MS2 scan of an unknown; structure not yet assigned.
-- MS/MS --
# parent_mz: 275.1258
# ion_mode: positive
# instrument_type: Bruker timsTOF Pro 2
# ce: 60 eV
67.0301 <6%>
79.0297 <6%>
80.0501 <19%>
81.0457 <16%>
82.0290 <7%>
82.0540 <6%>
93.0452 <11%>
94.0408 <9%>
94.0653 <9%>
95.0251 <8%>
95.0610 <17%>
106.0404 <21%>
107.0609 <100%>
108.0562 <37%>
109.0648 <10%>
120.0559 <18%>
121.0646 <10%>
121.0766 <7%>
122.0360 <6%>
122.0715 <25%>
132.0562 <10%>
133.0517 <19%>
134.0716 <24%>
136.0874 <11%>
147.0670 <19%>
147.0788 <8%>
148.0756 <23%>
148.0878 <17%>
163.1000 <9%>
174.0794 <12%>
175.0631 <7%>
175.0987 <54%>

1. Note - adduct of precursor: [M+H]+
2. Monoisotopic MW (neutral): 274.1178
3. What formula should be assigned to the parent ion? C12H15N6O2+
4. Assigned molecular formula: C12H14N6O2
5. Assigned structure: Cc1cc(C)nn1-c1nc2c(c(=O)[nH]c(=O)n2C)n1C
